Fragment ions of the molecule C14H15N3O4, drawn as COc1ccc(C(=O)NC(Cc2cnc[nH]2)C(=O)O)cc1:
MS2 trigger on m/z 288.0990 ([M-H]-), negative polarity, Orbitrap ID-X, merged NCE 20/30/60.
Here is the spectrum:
41.998 , 692
67.029 , 103
81.045 , 643
93.045 , 391
150.055 , 898
151.039 , 133
175.026 , 90
190.050 , 256
226.097 , 93
244.107 , 799
270.086 , 100
288.097 , 999
